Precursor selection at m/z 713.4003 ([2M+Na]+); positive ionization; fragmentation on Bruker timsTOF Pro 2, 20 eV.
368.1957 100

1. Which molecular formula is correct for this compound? C19H27N3O3
